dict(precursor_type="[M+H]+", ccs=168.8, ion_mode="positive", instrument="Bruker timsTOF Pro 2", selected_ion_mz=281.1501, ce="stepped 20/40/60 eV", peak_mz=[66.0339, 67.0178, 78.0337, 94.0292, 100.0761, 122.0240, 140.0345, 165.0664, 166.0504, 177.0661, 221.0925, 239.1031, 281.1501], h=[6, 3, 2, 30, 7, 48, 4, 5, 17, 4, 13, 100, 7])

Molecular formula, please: C14H20N2O4. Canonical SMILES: C1COC(COC(C)C)CN1C(=O)c1cc[nH]c(=O)c1.
